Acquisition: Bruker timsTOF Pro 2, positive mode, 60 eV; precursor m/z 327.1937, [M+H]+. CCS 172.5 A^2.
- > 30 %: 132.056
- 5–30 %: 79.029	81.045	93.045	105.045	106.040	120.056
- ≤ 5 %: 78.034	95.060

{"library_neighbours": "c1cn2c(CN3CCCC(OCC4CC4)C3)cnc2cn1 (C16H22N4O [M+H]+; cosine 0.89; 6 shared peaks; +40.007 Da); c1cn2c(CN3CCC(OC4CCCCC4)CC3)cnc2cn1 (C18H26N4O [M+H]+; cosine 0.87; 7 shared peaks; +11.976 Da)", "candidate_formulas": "C16H26F4O2 (-1.4 ppm), C17H22N6O (+2.8 ppm), C17H30N2S2 (+4.2 ppm), C16H29F3OS (-8.3 ppm); 32 CHNOPSFCl formulas within 10 ppm", "formula": "C17H22N6O", "fragments": "132.056 C7H6N3+, 120.056 C6H6N3+, 79.029 C4H3N2+", "smiles": "CC(C)n1nccc1C1OCCC1NCc1cnc2cnccn12"}
